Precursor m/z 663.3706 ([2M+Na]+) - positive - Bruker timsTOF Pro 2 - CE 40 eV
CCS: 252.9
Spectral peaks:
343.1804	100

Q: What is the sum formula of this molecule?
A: C18H25FN2O2
Q: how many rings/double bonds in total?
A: 7
